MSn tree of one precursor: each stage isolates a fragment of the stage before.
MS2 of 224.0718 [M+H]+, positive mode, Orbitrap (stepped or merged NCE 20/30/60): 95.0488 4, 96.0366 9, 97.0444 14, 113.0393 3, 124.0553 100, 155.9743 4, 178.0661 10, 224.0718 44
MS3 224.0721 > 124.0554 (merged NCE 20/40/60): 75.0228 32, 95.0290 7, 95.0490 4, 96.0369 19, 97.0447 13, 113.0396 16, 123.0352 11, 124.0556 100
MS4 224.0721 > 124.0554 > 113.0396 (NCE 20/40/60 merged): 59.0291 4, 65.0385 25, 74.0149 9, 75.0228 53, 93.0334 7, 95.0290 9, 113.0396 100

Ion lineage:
C11H11FNO3+ -(C4H4O3)-> C7H7FN+
Q: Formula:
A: C11H10FNO3
Q: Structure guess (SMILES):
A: OC(=O)C1CC(=O)N(c2cccc(F)c2)C1
